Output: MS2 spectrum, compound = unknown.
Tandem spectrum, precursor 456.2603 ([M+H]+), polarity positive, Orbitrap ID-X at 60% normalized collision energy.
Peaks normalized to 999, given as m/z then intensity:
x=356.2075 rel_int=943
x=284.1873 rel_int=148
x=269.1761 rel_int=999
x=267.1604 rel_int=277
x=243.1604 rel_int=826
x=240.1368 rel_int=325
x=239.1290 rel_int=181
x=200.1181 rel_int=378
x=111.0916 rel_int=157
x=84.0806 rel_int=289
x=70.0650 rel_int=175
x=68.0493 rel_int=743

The [M+H]+ assignment implies a neutral mass of 456.2603 - 1.0073 = 455.2530 Da.
My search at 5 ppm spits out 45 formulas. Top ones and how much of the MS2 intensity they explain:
C24H33N5O4 -0.5 ppm, 100%
C15H35FN9O4P -0.8 ppm, 84%
C18H34N9O3P +1.8 ppm, 92%
C25H29N9 -3.4 ppm, 83%
Of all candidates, C24H33N5O4 explains the product ions best (-0.5 ppm, RDBE 11).
Consistent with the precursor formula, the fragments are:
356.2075 C19H26N5O2+, loss of a Boc group, as isobutene + CO2 (C5H8O2)
269.1761 C16H21N4+, loss of C8H13NO4
243.1604 C14H19N4+, loss of C10H15NO4
200.1181 C12H14N3+, loss of C12H20N2O4
68.0493 C4H6N+, loss of C20H28N4O4
Fragment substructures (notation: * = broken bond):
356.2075 *N1CC(N2CCN(c3cc(C)nn3-c3ccccc3)CC2)CC1C(=O)O
243.1604 *N1CCN(c2cc(C)nn2-c2ccccc2)CC1
Structure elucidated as Cc1cc(N2CCN(C3CC(C(=O)O)N(C(=O)OC(C)(C)C)C3)CC2)n(-c2ccccc2)n1; its formula is C24H33N5O4.
